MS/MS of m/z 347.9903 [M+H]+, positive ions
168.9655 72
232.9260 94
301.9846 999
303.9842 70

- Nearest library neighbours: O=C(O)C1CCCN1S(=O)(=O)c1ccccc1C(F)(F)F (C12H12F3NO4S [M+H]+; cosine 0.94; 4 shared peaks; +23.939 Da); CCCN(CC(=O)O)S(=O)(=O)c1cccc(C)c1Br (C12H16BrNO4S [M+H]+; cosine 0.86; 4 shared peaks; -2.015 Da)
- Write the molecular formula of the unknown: C12H14BrNO4S
- Fragment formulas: 301.9846 C11H13BrNO2S+; 232.9260 C7H6BrO2S+; 168.9655 C7H6Br+
- Suggested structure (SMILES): c1(S(=O)(=O)N2CCCC2C(=O)O)cc(Br)ccc1C
- Which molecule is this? (2S)-1-(5-bromo-2-methylbenzenesulfonyl)pyrrolidine-2-carboxylic acid
- Instrument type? Bruker timsTOF Pro 2
- CE: 20 eV
- Collision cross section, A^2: 162.4
